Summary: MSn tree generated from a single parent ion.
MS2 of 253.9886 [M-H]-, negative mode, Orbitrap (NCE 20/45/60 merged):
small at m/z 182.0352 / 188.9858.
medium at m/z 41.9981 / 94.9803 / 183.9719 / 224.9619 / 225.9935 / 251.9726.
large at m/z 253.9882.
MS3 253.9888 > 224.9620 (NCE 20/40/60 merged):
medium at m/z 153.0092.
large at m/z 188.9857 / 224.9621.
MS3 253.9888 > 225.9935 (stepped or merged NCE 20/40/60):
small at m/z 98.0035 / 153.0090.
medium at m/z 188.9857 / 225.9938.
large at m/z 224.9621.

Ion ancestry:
C10H6Cl2N3O- -(CH3N)-> C9H3Cl2N2O-
C10H6Cl2N3O- -(CO)-> C9H6Cl2N3-
FORMULA: C10H7Cl2N3O
CLASS: Diazanaphthalenes / Benzodiazines
SMILES: O=C1CN2Cc3c(ccc(Cl)c3Cl)NC2=N1
NAME: anagrelide
